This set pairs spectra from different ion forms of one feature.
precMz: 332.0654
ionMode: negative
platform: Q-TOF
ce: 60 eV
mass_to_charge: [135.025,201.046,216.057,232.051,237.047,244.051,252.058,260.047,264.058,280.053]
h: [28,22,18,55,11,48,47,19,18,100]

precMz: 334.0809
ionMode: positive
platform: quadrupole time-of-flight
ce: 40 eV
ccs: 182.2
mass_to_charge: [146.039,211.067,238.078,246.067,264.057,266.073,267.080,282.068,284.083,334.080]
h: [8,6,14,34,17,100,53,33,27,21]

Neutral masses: 333.0727 from 332.0654 as [M-H]-; 333.0736 from 334.0809 as [M+H]+.
Q: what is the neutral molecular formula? C16H10F3N3O2. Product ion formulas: from the [M+H]+ precursor, 284.083 C15H11FN3O2+; 282.068 C15H9FN3O2+; 267.080 C15H10FN3O+; 264.057 C15H7FN3O+. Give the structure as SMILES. O=c1[nH]c(C=Cc2ccc(OC(F)F)c(F)c2)nc2cnccc12. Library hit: 2-{2-[4-(difluoromethoxy)-3-fluorophenyl]ethenyl}-3H,4H-pyrido[3,4-d]pyrimidin-4-one.
